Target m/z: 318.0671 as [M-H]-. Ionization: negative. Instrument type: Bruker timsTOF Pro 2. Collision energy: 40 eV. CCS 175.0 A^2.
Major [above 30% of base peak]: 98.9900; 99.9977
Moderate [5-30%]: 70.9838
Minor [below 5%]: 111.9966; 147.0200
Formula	C13H13N5O3S
Groups	methoxy; thioether; benzene ring
Smiles	COc1ccc(-c2noc(CSc3nnc[nH]3)n2)cc1OC
